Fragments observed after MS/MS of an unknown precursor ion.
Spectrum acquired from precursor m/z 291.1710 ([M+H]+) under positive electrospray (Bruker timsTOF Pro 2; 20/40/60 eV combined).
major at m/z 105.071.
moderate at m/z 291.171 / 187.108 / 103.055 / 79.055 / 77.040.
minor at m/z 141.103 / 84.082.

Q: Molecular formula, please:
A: C16H22N2O3
Q: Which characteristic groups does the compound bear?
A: amide, benzene ring, pyrrolidine
Q: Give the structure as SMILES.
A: CC1CN(C(=O)COCCc2ccccc2)CC1C(N)=O
